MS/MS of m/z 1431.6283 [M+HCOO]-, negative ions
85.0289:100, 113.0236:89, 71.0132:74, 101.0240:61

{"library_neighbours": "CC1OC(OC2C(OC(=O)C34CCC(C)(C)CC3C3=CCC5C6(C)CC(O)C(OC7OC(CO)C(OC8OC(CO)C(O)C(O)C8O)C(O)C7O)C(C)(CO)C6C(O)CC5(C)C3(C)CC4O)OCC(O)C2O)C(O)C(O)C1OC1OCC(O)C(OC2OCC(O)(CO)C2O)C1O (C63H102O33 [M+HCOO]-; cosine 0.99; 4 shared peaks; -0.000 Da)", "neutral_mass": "1386.6303", "formula": "C63H102O33", "fragments": "101.0240 C4H5O3-; 85.0289 C4H5O2-; 71.0132 C3H3O2-", "smiles": "CC1OC(OC2C(OC(=O)C34CCC(C)(C)CC3C3=CCC5C6(C)CC(O)C(OC7OC(COC8OC(CO)C(O)C(O)C8O)C(O)C(O)C7O)C(CO)(CO)C6CCC5(C)C3(C)CC4O)OCC(O)C2O)C(O)C(O)C1OC1OCC(O)C(OC2OCC(O)(CO)C2O)C1O", "name": "platycodin D3", "instrument": "Orbitrap ID-X", "collision_energy": "merged NCE 15/20/60"}
